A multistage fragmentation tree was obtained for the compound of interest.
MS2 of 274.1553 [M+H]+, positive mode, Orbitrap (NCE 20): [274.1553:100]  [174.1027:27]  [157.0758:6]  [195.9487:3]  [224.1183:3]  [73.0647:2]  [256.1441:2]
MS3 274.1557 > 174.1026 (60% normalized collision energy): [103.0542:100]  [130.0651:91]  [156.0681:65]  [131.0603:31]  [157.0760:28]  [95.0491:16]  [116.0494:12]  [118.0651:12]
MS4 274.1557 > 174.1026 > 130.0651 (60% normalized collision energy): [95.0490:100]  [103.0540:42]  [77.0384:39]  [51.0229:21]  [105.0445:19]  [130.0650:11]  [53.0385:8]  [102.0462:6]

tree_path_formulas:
C15H20N3O2+ -(C5H8O2)-> C10H12N3+ -(CH4N2)-> C9H8N+
What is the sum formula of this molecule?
C15H19N3O2
Q: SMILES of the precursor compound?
COCC(C)C(=O)NCc1ccccc1-n1ccnc1
